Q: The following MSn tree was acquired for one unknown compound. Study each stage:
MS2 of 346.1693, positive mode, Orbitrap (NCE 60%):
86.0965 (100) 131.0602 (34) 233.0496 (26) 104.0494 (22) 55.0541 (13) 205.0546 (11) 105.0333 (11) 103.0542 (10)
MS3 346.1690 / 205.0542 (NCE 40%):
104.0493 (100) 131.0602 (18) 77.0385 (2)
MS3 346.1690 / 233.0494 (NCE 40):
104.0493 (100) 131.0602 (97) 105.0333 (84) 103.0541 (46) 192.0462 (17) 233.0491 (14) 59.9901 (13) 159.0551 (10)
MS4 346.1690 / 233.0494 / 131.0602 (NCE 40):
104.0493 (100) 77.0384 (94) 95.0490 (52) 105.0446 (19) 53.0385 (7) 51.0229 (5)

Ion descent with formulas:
C17H24N5OS+, minus C8H15NO gives C9H9N4S+
C17H24N5OS+, minus C7H15N gives C10H9N4OS+
1. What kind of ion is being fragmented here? [M+H]+
2. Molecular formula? C17H23N5OS
3. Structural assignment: CC1CCCCC1NC(=O)CSc1nnc(-c2ccccc2)n1N
